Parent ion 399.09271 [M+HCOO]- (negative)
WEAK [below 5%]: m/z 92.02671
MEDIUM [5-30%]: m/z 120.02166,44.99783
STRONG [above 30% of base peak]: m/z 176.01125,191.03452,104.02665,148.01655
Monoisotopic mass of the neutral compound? 354.0951. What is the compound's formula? C16H18O9. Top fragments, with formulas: 191.03452 C10H7O4-; 176.01125 C9H4O4-; 148.01655 C8H4O3-. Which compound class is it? Phenylpropanoids and polyketides > Coumarins and derivatives > Coumarin glycosides. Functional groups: alcohol, methoxy, glycoside, benzene ring. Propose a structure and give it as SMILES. OCC1OC(Oc2cc3ccc(=O)oc3cc2OC)C(O)C(O)C1O. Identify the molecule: Magnolioside. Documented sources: Artemisia santolinifolia, Artemisia gmelinii, Artemisia chamaemelifolia, Artemisia capillaris. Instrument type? Orbitrap ID-X, MSn scans merged into one pseudo-MS2. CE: merged NCE 15/20/40/60.
